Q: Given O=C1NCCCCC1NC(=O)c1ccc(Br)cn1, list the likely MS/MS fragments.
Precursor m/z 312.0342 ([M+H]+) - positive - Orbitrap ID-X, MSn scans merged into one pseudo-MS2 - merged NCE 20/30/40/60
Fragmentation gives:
56.049 112
69.070 33
84.081 999
104.037 23
112.076 46
159.007 28
173.955 87
182.955 89
200.966 23
201.950 24
266.029 76
267.013 46
294.024 138
312.034 195
